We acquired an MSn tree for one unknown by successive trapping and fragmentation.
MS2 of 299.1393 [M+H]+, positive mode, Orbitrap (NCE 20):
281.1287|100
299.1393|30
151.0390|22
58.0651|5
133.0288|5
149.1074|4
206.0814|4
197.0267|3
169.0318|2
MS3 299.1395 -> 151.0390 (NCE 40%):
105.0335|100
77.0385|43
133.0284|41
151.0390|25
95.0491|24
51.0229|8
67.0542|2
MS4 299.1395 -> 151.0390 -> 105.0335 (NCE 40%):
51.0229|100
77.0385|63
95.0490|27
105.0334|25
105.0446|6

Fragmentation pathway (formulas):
C17H19N2O3+ -(C9H12N2)-> C8H7O3+ -(CH2O2)-> C7H5O+
formula	C17H18N2O3
smiles	O=C(O)c1cccc2c1OCCN(CCc1cccnc1)C2
name	4-[2-(pyridin-3-yl)ethyl]-2,3,4,5-tetrahydro-1,4-benzoxazepine-9-carboxylic acid
